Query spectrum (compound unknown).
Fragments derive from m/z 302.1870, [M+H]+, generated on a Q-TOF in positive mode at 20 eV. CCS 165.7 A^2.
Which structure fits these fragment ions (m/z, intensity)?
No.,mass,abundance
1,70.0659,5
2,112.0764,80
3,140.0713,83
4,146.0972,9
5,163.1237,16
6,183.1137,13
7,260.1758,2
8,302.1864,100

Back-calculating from [M+H]+, 302.1870 - 1.0073 yields a neutral mass of 301.1797 Da.
Candidate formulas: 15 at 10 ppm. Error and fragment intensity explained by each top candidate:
C14H24FN3O3 -1.5 ppm, 92%
C17H23N3O2 +2.3 ppm, 96%
C15H28NO3P -3.2 ppm, 78%
C14H27N3O2S -8.9 ppm, 92%
C17H23N3O2 is favoured by the fragmentation data (+2.3 ppm; RDBE 8).
Product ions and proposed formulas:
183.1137 C9H15N2O2+, loss of C8H9N
163.1237 C10H15N2+, loss of C7H9NO2
146.0972 C10H12N+, loss of C7H12N2O2
140.0713 C7H10NO2+, loss of C10H14N2
112.0764 C6H10NO+, loss of C11H14N2O
70.0659 C4H8N+, loss of C13H16N2O2; pyrrolinium (proline/pyrrolidine immonium)
Here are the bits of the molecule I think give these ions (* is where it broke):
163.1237 *N1CCN(C)c2ccccc2C1
146.0972 *CCN(C)c1ccccc1C*
140.0713 *C(=O)C1CCCN1C(C)=O
112.0764 *C1CCCN1C(C)=O
Everything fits CC(=O)N1CCCC1C(=O)N1CCN(C)c2ccccc2C1, a C17H23N3O2 molecule.
